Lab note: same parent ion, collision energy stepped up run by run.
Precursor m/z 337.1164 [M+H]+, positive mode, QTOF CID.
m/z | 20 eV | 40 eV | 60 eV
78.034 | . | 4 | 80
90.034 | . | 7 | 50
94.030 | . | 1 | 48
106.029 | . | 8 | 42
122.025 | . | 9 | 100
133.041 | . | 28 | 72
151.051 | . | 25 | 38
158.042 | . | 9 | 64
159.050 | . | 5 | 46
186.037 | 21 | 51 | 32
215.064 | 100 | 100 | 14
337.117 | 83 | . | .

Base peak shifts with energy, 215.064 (C9H9F2N2O2+) first, then 122.025 (C6H4NO2+) at the top of the ramp.
{"formula": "C17H15F3N2O2", "smiles": "O=C(c1ccc(OCC(F)F)nc1)N1CCC1c1cccc(F)c1", "name": "2-(2,2-difluoroethoxy)-5-[2-(3-fluorophenyl)azetidine-1-carbonyl]pyridine"}
